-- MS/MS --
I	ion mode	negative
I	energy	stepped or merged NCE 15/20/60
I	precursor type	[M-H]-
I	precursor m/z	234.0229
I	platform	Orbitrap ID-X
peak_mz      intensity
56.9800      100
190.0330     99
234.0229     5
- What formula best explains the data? C11H9NO3S
- Elemental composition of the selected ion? C11H8NO3S-
- Major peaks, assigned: 190.0330 C10H8NOS-
- Top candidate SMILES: COc1ccc(-c2ncc(C(=O)O)s2)cc1
